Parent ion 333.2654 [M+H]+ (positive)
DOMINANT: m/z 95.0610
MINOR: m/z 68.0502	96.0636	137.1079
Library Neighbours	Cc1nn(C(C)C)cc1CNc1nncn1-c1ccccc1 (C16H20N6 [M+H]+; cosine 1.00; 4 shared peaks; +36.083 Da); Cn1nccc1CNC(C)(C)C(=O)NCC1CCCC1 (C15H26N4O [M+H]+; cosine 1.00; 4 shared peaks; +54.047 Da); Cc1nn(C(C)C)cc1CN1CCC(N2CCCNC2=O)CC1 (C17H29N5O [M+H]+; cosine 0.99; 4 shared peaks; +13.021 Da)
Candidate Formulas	C19H32N4O (+1.5 ppm), C18H36O5 (+5.6 ppm), C12H29FN10 (+6.2 ppm); 9 CHNOPSFCl formulas within 10 ppm
Formula	C19H32N4O
Precursor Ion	C19H33N4O+
Rdbe	6
Groups	amide; secondary amine; piperidine; pyrazole
Name	(1S,3R)-N-{[3-methyl-1-(propan-2-yl)-1H-pyrazol-4-yl]methyl}-3-(piperidine-1-carbonyl)cyclopentan-1-amine
Smiles	Cc1nn(C(C)C)cc1CNC1CCC(C(=O)N2CCCCC2)C1
Instrument	Bruker timsTOF Pro 2
Collision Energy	60 eV
Ccs	191.2
